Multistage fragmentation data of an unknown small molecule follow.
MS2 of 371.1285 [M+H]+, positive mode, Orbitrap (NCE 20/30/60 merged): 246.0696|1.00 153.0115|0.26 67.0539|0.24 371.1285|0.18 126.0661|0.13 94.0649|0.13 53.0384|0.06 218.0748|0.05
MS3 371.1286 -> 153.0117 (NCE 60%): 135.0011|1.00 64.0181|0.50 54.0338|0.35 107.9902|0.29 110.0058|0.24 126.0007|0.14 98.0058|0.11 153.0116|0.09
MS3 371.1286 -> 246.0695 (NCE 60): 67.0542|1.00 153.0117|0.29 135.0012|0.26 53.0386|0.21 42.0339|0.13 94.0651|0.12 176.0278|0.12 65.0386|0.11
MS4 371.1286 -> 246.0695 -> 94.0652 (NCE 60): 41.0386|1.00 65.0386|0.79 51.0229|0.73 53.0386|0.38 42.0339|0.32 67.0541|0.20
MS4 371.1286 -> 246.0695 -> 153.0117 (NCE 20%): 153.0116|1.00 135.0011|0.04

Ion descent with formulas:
C17H19N6O2S+ -(C5H7N3O)-> C12H12N3OS+ -(C6H4N2OS)-> C6H8N+
Formula	C17H18N6O2S
Smiles	COc1cc(NC(=O)C2CCCN(c3ncnc4sccc34)C2)ncn1
